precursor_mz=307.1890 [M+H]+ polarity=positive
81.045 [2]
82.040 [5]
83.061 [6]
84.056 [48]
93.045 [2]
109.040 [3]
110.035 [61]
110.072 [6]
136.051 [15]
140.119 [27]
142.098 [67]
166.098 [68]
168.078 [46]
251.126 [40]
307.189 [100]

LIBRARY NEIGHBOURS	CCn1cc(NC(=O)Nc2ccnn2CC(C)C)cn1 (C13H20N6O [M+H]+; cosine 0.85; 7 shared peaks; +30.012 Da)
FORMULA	C14H22N6O2
SMILES	COCCn1cc(NC(=O)Nc2ccnn2CC(C)C)cn1
INSTRUMENT	Bruker timsTOF Pro 2
COLLISION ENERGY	stepped 20/40/60 eV
